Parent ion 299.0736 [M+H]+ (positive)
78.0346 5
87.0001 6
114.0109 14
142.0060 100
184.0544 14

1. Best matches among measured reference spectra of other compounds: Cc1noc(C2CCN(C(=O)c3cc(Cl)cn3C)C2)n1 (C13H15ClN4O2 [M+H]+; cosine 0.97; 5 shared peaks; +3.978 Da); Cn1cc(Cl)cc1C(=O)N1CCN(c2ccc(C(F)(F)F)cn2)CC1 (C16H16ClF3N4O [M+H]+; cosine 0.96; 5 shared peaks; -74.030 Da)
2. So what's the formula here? C12H15ClN4OS
3. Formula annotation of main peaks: 184.0544 C7H10N3OS+, 142.0060 C6H5ClNO+, 114.0109 C5H5ClN+
4. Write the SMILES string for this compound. CC(C)Cc1nnc(NC(=O)c2cc(Cl)cn2C)s1
5. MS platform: Bruker timsTOF Pro 2
6. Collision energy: 40 eV
7. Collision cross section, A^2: 170.8
